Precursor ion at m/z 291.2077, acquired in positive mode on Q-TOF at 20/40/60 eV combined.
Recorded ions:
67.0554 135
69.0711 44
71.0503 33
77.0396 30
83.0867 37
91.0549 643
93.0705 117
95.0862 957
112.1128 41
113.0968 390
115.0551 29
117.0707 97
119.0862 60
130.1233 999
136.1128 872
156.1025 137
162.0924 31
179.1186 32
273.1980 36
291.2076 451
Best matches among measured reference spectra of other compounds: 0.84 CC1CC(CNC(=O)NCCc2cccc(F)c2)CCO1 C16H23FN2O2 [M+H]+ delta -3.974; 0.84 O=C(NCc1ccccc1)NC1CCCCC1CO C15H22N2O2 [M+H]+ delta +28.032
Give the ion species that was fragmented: [M+H]+
What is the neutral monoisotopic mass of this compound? 290.1994
Candidate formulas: C10H26N8S (+1.1 ppm), C17H26N2O2 (+3.4 ppm), C12H24F2N6 (-9.1 ppm); 9 CHNOPSFCl formulas within 10 ppm
Based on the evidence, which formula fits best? C17H26N2O2
Determine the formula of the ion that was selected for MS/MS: C17H27N2O2+
Q: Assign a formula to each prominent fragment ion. 136.1128 C9H14N+, 130.1233 C7H16NO+, 95.0862 C7H11+
Rings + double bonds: 6
Best-matching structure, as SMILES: c1cccc(CCCNC(=O)NCC2CCOC(C)C2)c1
